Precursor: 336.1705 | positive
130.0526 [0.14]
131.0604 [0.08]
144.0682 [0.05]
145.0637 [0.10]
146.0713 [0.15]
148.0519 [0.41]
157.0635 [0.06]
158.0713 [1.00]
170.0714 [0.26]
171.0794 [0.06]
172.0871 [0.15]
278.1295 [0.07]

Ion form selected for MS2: [M+H]+
Formula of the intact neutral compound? C20H21N3O2
Structure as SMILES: COc1cccc(C2CCN(c3ncnc4ccccc34)C2)c1OC
Instrument: Orbitrap ID-X
Collision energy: NCE 60%
